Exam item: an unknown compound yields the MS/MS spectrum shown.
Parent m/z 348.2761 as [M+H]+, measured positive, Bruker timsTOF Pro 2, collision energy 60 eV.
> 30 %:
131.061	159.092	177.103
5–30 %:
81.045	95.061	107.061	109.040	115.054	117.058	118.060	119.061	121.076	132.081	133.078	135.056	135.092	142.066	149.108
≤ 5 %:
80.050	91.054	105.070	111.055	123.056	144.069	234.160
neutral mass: 347.2685
precursor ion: C19H34N5O+
fragments: 177.103 C10H13N2O+, 159.092 C10H11N2+, 132.081 C9H10N+, 131.061 C8H7N2+, 109.040 C5H5N2O+
formula: C19H33N5O
rdbe: 6
groups: amide, tertiary amine, piperazine, pyrazole
smiles: CCN1CCN(C(C)CNC(=O)c2c[nH]nc2C2CCCCC2)CC1
